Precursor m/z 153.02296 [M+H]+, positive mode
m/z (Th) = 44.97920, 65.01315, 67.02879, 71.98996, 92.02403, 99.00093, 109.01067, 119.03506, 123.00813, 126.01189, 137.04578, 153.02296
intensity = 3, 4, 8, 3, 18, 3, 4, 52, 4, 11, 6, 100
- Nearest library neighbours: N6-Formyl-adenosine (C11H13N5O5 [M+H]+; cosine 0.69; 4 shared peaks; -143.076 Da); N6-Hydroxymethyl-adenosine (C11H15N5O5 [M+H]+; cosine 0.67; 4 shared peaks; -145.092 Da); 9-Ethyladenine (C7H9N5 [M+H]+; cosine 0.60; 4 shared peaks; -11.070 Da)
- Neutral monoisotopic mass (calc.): 152.0157
- Formula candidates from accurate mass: C5H4N4S (+0.1 ppm), C6H10Cl2 (-1.8 ppm), C4H6ClFN2O (+2.7 ppm), C3H6FN2O2P (+3.9 ppm)
- Which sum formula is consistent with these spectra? C5H4N4S
- Deduce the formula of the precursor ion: C5H5N4S+
- How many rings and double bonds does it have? 6
- What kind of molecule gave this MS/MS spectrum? Imidazopyrimidines / Purines and purine derivatives
- Which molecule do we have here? mercaptopurine
- Structure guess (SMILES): Sc1ncnc2nc[nH]c12
- Instrument: Orbitrap ID-X
- CE: NCE 20/45/60 merged
